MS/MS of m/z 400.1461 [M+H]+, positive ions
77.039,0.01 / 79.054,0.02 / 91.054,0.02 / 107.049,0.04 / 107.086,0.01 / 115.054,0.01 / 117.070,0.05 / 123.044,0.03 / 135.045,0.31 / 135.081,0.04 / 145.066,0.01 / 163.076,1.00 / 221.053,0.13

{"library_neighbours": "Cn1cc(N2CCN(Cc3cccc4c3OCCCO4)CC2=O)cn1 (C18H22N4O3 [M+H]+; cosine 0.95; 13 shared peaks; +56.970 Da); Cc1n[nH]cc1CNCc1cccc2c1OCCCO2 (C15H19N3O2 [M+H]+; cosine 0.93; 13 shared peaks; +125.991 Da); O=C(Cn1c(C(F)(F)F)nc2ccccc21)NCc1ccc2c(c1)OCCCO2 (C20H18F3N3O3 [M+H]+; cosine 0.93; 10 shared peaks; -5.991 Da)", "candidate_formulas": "C21H19F2N3O3 (-1.6 ppm), C18H23ClFN3O4 (+6.8 ppm), C17H23FN3O5P (+7.2 ppm); 132 CHNOPSFCl formulas within 10 ppm", "formula": "C21H19F2N3O3", "fragments": "221.053 C11H7F2N2O+; 135.081 C9H11O+; 135.045 C8H7O2+; 123.044 C7H7O2+; 117.070 C9H9+; 107.049 C7H7O+", "smiles": "Cc1cc(C(=O)NCc2ccc3c(c2)OCCCO3)nn1-c1c(F)cccc1F", "instrument": "Bruker timsTOF Pro 2", "collision_energy": "40 eV", "ccs": "200.6"}
